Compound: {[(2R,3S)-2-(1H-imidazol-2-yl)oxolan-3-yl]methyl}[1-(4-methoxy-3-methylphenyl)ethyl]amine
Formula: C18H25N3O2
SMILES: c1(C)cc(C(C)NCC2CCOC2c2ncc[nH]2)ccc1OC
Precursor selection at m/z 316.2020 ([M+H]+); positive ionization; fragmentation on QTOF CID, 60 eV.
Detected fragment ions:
m_z <- c(149.096, 139.087, 134.073, 133.065, 119.086, 119.050, 117.070, 115.055, 109.076, 108.067, 106.077, 105.070, 104.062, 103.055, 93.071, 91.055, 79.055, 77.039)
abundance <- c(0.41, 0.09, 0.46, 0.10, 0.38, 0.17, 0.49, 0.33, 0.05, 0.08, 0.02, 0.07, 0.14, 0.15, 0.08, 1.00, 0.07, 0.11)
label <- c("C10H13O+", "C7H11N2O+", "C7H8N3+", "C9H9O+", "C9H11+", "C8H7O+", "C9H9+", "C9H7+", "C6H9N2+", "C6H8N2+", "C8H10+", "C8H9+", "C8H8+", "C8H7+", "C7H9+", "C7H7+", "C6H7+", "C6H5+")
